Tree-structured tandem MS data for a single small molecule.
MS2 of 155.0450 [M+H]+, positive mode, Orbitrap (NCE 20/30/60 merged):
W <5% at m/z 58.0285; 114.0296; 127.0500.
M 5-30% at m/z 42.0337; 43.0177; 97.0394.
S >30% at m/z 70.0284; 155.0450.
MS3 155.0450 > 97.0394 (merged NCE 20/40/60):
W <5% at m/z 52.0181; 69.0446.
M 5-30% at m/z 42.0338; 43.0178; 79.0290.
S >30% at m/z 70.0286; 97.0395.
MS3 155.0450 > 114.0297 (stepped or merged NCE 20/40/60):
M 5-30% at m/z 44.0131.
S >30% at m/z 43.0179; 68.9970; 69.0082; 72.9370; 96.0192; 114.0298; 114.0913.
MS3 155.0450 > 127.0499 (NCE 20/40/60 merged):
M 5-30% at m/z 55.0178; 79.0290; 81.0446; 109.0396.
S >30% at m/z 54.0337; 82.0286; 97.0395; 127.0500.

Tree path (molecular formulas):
C6H7N2O3+ -(C2H2O2)-> C4H5N2O+
C6H7N2O3+ -(CO)-> C5H7N2O2+
- Proposed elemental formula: C6H6N2O3
- Tentative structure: O=C(O)Cn1cnccc1=O
